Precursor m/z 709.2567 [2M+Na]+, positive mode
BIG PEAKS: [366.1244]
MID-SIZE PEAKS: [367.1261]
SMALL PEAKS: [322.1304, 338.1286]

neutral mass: 343.1332
formula: C18H18FN3O3
rdbe: 11
instrument: Bruker timsTOF Pro 2
collision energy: 60 eV
ccs: 250.7
